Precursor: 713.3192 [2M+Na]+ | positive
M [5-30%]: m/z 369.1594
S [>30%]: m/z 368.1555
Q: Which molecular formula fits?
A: C19H21F2N3O
Q: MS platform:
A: Bruker timsTOF Pro 2
Q: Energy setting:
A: 40 eV
Q: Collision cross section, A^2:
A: 259.0
